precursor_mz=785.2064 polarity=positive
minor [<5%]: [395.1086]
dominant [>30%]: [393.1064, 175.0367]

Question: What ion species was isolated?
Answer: [2M+H]+
Question: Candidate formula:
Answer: C19H15F3N2O4
Question: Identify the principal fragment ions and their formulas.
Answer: 175.0367 C8H6F3O+
Question: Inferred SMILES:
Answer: CN(Cc1ccc(OC(F)(F)F)cc1)C(=O)c1ccc2c(c1)C(=O)N(C)C2=O
Question: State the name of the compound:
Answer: N,2-dimethyl-1,3-dioxo-N-{[4-(trifluoromethoxy)phenyl]methyl}-2,3-dihydro-1H-isoindole-5-carboxamide
Question: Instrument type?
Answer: Bruker timsTOF Pro 2
Question: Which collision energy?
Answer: 20/40/60 eV combined
Question: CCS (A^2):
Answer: 266.2
